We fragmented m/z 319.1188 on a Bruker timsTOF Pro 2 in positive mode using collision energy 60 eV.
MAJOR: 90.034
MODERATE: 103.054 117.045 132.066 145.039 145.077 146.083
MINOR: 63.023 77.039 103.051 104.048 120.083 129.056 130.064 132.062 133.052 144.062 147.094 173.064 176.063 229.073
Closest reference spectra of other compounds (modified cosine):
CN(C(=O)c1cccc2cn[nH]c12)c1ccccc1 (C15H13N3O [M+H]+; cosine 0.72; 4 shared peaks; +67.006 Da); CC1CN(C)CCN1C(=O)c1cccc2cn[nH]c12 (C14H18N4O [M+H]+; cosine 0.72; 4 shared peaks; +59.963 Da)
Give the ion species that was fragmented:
[M+H]+
Formula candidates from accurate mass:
C18H14N4O2 (-0.5 ppm), C12H19ClF4N2O (-2.1 ppm), C12H20Cl2N6 (-3.5 ppm), C17H18O6 (+3.7 ppm), C13H20FN2O4P (-9.3 ppm); 59 CHNOPSFCl formulas within 10 ppm
Give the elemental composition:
C18H14N4O2
Any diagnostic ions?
77.039 = phenyl
Proposed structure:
c1cccc2c(C(=O)Nc3ccc4[nH]c(C)cc4c3)n[nH]c(=O)c12
